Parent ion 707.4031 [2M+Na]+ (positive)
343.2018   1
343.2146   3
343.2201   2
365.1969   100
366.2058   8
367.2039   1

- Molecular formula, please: C19H26N4O2
- MS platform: Bruker timsTOF Pro 2
- Energy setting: 20 eV
- Collision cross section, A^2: 263.6
